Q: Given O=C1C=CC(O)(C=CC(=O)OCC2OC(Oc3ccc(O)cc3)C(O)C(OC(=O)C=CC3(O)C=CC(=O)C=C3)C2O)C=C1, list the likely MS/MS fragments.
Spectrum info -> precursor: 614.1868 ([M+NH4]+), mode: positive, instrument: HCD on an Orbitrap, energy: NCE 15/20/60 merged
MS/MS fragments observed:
68.997=3
79.054=6
91.054=11
95.049=5
97.028=7
107.049=42
119.049=13
127.039=3
135.044=19
147.044=6
163.039=100
181.050=21
307.082=15
